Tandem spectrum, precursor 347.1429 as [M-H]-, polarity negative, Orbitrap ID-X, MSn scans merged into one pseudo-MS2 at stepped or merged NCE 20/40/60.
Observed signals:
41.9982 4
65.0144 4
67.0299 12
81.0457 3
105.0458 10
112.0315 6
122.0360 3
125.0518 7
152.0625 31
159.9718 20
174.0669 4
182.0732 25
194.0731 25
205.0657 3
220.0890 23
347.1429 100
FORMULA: C16H18F2N6O
FRAGMENTS: 220.0890 C11H11FN3O-, 194.0731 C9H9FN3O-, 182.0732 C8H9FN3O-, 174.0669 C9H8N3O-, 152.0625 C7H7FN3-, 125.0518 C6H6FN2-, 112.0315 C4H3FN3-, 105.0458 C6H5N2-
DIAGNOSTIC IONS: 41.9982 = cyanate
RDBE: 10
SMILES: CCc1nc(N2CC3CN(c4ncc(F)cn4)CC3C2)[nH]c(=O)c1F
